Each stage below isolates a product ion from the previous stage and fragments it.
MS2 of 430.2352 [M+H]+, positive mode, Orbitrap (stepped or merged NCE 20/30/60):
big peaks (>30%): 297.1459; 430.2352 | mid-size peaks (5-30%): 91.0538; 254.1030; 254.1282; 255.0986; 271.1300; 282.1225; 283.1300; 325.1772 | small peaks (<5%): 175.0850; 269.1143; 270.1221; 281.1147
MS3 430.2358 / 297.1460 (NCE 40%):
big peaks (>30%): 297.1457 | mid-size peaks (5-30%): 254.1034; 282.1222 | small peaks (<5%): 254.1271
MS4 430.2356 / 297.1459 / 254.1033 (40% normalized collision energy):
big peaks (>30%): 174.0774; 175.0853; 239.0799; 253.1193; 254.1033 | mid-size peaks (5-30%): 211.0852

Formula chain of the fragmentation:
C24H28N7O+, minus C9H11N gives C15H17N6O+, minus C2H5N gives C13H12N5O+
Formula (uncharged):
C24H27N7O
Report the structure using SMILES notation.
COc1ccc(Nc2nc(N3CCN(Cc4ccccc4)CC3)nc3c2cnn3C)cc1
